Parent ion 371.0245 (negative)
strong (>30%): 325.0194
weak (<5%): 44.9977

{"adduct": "[M+HCOO]-", "formula": "C13H15BrN2O3", "fragments": "325.0194 C13H14BrN2O3-", "rdbe": "7", "groups": "amide, methoxy, benzene ring, aryl bromide", "smiles": "COc1cc(Br)cc(CNC(=O)C2CC2C(N)=O)c1", "instrument": "Orbitrap ID-X", "collision_energy": "15% (normalized)"}
